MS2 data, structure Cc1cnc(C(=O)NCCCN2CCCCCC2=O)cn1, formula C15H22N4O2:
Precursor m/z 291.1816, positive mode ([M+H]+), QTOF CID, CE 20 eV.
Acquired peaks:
291.1819 81
178.0981 25
154.1232 100
153.1388 4
126.0918 4
